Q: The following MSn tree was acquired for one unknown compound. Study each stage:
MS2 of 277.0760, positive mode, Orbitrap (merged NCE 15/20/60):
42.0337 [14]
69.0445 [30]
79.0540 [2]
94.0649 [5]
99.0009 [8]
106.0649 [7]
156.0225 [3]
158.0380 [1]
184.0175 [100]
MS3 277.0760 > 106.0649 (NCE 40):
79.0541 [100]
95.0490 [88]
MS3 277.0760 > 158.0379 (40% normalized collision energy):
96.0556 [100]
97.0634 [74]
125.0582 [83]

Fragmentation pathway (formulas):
C12H13N4O2S+ -(C5H5N3O2S)-> C7H8N+
C12H13N4O2S+ -(C7H5NO)-> C5H8N3OS+
Adduct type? [M+H]+. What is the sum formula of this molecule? C12H12N4O2S. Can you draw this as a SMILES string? Cc1n[nH]c(SCC(=O)Nc2ccccc2)nc1=O. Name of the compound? 2-[(5-hydroxy-6-methyl-1,2,4-triazin-3-yl)sulfanyl]-N-phenylacetamide.
